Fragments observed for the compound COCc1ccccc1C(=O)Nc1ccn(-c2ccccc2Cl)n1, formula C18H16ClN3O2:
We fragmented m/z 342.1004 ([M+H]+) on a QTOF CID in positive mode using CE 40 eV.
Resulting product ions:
91.0550(29) "C7H7+"
116.0503(6) "C8H6N+"
117.0580(11) "C8H7N+"
118.0419(5)
119.0499(50) "C8H7O+"
132.0456(7) "C8H6NO+"
134.0607(10) "C8H8NO+"
138.0115(6)
142.0536(14)
146.0611(15) "C9H8NO+"
149.0167(11)
149.0608(100) "C9H9O2+"
177.0227(15) "C9H6ClN2+"
179.0383(4) "C9H8ClN2+"
204.0337(5) "C10H7ClN3+"
232.0275(9)
282.0794(13) "C16H13ClN3+"
310.0745(60) "C17H13ClN3O+"
CCS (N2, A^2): 178.6
